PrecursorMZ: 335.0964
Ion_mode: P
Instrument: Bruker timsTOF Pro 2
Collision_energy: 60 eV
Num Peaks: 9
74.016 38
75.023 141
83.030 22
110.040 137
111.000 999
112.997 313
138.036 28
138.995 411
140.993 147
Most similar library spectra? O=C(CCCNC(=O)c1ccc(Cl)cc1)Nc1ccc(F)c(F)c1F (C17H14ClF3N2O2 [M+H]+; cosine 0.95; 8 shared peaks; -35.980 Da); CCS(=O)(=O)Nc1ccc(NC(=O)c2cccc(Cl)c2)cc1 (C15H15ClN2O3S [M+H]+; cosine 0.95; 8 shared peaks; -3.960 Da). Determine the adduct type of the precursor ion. [M+H]+. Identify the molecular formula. C17H16ClFN2O2. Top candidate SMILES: Clc1ccc(C(=O)NCCCC(=O)Nc2ccc(F)cc2)cc1.
